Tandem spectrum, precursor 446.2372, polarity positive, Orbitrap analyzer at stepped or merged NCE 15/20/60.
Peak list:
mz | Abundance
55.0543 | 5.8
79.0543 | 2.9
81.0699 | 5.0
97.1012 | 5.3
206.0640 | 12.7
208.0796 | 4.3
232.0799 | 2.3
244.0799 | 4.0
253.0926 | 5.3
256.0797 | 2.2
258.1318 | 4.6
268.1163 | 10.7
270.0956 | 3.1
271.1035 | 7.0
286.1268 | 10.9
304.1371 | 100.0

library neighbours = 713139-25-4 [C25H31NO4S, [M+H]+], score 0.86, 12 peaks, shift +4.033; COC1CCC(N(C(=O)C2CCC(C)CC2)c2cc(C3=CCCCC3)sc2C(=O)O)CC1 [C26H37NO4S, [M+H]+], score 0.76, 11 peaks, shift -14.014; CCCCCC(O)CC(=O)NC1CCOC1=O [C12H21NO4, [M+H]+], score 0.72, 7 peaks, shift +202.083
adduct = [M+H]+
neutral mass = 445.2287
candidate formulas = C25H35NO4S (+2.8 ppm), C24H38Cl2FNO (-3.4 ppm), C18H30ClF2N9 (+4.1 ppm), C20H36ClN5O2S (+4.7 ppm); 51 CHNOPSFCl formulas within 5 ppm
formula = C25H35NO4S
precursor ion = C25H36NO4S+
fragments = 304.1371 C17H22NO2S+; 286.1268 C17H20NOS+; 271.1035 C16H17NOS+; 268.1163 C17H18NS+; 206.0640 C11H12NOS+
name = Lomibuvir
smiles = CC1CCC(C(=O)N(c2cc(C#CC(C)(C)C)sc2C(=O)O)C2CCC(O)CC2)CC1
